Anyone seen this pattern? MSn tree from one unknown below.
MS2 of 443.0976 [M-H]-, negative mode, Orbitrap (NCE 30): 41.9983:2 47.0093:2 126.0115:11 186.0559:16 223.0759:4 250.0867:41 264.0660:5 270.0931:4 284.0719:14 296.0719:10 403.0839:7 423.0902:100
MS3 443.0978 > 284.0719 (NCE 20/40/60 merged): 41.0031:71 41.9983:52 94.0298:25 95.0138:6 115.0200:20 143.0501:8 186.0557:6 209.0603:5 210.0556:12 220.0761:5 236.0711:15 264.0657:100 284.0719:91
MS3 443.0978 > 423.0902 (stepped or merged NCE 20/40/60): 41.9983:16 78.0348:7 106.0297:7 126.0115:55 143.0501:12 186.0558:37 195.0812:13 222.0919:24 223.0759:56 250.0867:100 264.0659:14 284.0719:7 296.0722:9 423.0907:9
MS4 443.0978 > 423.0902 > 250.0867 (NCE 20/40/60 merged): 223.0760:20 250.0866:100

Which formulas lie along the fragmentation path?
C23H18ClF2N2O3- -(FH)-> C23H17ClFN2O3- -(C7H5ClFNO)-> C16H12NO2-
What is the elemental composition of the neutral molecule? C23H19ClF2N2O3
SMILES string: O=C(Nc1ccc(Cl)cc1)C1CN(C(=O)c2cccc(-c3ccco3)c2)CC(F)(F)C1
